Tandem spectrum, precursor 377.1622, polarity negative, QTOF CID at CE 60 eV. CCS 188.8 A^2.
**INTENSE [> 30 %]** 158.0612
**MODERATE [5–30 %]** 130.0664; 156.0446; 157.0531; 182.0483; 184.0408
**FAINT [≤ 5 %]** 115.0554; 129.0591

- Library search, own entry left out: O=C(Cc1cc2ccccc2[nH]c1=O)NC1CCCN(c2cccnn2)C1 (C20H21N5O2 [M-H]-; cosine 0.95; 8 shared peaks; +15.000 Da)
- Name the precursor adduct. [M-H]-
- State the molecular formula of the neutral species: C21H22N4O3
- Write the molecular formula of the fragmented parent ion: C21H21N4O3-
- SMILES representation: C1CN(c2cc(CNC(=O)Cc3cc4ccccc4[nH]c3=O)ccn2)CCO1
- Common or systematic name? N-{[2-(morpholin-4-yl)pyridin-4-yl]methyl}-2-(2-oxo-1,2-dihydroquinolin-3-yl)acetamide
